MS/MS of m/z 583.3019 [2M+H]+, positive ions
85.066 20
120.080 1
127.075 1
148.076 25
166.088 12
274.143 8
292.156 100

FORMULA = C16H21NO4
FRAGMENTS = 292.156 C16H22NO4+; 274.143 C16H20NO3+; 166.088 C9H12NO2+; 148.076 C9H10NO+; 85.066 C5H9O+
SMILES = O=C(O)CCc1cccc(NC(=O)CC2CCCCO2)c1
INSTRUMENT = Bruker timsTOF Pro 2
COLLISION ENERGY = stepped 20/40/60 eV
CCS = 234.7
